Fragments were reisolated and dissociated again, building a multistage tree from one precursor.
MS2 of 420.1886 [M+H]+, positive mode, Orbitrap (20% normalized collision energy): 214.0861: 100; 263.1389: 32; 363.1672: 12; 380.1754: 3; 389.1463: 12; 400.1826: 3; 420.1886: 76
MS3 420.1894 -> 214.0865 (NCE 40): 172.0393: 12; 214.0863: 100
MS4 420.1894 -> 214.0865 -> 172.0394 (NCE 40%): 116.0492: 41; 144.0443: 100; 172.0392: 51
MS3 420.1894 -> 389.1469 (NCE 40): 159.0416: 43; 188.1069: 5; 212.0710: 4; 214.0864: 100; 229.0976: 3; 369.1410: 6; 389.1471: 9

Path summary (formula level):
C22H25F3N3O2+ -(C9H13F3N2)-> C13H12NO2+ -(C3H6)-> C10H6NO2+
C22H25F3N3O2+ -(CH5N)-> C21H20F3N2O2+
formula: C22H24F3N3O2
smiles: CNC(=O)N1CCCC(c2cccc(C(=O)NCc3ccc(C(F)(F)F)cc3)c2)C1
name: N-METHYL-3-[3-({[4-(TRIFLUOROMETHYL)PHENYL]METHYL}CARBAMOYL)PHENYL]PIPERIDINE-1-CARBOXAMIDE
